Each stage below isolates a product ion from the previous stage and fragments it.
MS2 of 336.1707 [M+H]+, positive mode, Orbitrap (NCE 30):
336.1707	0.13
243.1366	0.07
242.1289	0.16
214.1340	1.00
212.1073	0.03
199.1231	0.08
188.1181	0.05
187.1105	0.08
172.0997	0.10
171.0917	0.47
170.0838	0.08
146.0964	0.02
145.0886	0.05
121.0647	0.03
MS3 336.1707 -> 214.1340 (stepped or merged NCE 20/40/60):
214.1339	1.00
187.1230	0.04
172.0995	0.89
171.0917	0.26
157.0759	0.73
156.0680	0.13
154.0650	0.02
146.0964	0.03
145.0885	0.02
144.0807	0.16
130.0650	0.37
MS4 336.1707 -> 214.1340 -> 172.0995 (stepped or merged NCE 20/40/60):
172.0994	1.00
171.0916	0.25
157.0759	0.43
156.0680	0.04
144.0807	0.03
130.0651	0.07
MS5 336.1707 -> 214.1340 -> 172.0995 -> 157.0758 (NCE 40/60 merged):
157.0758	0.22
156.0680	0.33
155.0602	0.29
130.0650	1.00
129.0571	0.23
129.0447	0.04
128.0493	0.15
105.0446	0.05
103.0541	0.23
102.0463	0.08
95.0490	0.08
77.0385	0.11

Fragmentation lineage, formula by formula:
C20H22N3O2+ -(C7H6O2)-> C13H16N3+ -(C2H4N)-> C11H12N2+ -(CH3)-> C10H9N2+
FORMULA	C20H21N3O2
SMILES	c1ccc2c(c1)c(C=NNC(=O)C(C)Oc1ccccc1)c(C)n2C
